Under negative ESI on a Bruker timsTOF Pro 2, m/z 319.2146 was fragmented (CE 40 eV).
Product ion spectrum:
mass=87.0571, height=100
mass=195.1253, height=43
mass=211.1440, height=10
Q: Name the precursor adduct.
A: [M-H]-
Q: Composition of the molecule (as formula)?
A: C17H28N4O2
Q: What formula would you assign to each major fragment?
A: 211.1440 C11H19N2O2-, 195.1253 C9H15N4O-, 87.0571 C3H7N2O-
Q: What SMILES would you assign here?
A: CC(NC(=O)CC1CCCCC1)C(=O)NCCc1nccn1C
